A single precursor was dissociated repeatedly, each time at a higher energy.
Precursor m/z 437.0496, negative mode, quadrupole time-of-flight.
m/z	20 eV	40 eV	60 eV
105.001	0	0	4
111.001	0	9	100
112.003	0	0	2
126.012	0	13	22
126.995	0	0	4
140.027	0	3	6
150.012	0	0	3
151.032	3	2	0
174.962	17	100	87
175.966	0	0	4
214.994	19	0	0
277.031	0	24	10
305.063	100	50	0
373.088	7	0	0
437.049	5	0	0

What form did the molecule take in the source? [M-H]-
Give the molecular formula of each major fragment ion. 214.994 C9H8ClO2S-; 174.962 C6H4ClO2S-; 126.012 C6H5ClN-; 111.001 C6H4Cl-
Which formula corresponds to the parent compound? C20H20Cl2N2O3S
SMILES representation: O=C(NC1CCN(c2ccc(Cl)cc2)C1)C1(S(=O)(=O)c2ccc(Cl)cc2)CC1
